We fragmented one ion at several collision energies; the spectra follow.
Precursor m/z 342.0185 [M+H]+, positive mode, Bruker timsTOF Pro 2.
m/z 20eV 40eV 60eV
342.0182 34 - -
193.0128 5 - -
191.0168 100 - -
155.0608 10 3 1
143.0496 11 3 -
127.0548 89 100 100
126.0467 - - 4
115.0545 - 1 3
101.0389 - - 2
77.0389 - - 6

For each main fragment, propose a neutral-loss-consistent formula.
191.0168 C10H7O2S+
Composition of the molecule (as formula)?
C13H9F2N3O2S2
What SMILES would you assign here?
O=S(=O)(Nc1nnc(C(F)F)s1)c1cccc2ccccc12
